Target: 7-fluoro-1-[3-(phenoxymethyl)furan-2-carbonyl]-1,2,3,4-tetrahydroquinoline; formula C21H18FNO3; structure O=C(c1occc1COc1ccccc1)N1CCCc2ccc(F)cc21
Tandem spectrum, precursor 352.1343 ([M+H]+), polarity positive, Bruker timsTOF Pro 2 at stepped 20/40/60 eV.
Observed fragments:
+++ [30-100%] | 258.093 [C15H13FNO2+]; 230.098 [C14H13FNO+]; 202.067 [C12H9FNO+]; 109.029 [C6H5O2+]
++ [5-30%] | 352.135 [C21H19FNO3+]; 228.082 [C14H11FNO+]; 202.103 [C13H13FN+]; 178.067 [C10H9FNO+]; 174.072 [C11H9FN+]; 150.035 [C8H5FNO+]; 148.056 [C9H7FN+]; 95.013 [C5H3O2+]
CCS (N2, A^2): 182.1
